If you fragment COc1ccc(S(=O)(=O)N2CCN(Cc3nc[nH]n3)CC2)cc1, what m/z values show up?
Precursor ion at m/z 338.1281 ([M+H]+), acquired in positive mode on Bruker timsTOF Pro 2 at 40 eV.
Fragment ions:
77.039:49[C6H5+] 82.040:91[C3H4N3+] 83.048:65 84.068:38[C4H8N2+] 85.076:59[C4H9N2+] 96.056:50[C4H6N3+] 97.076:513[C5H9N2+] 107.050:115[C7H7O+] 110.061:53 111.067:222[C4H7N4+] 121.065:149 123.045:90 123.067:75[C5H7N4+] 124.075:41 125.082:999[C5H9N4+] 137.082:198[C6H9N4+] 138.089:99 152.093:90[C6H10N5+] 171.011:249[C7H7O3S+] 269.096:874[C12H17N2O3S+]
Collision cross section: 179.7
